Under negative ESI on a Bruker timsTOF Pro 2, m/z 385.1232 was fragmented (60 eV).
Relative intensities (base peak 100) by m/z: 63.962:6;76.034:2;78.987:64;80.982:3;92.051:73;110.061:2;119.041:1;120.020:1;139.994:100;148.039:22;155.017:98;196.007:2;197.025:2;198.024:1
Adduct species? [M-H]-. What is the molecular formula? C20H22N2O4S. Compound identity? 1-(4-methanesulfonylbenzoyl)-N-phenylpiperidine-3-carboxamide. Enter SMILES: CS(=O)(=O)c1ccc(C(=O)N2CCCC(C(=O)Nc3ccccc3)C2)cc1.
